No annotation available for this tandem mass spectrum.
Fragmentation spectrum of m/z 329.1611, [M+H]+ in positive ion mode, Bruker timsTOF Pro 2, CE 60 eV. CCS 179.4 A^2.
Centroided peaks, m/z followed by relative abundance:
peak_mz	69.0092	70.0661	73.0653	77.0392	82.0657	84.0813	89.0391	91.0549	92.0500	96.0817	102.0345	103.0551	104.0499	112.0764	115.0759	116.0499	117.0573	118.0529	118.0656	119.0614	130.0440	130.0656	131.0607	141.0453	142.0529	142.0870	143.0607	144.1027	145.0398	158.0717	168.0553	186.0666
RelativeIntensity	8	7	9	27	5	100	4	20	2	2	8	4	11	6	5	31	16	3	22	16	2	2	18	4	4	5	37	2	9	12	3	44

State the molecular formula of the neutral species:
C17H20N4O3
Give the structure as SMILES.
COC(=O)C1CCCN(C(=O)Nc2ccn(-c3ccccc3)n2)C1
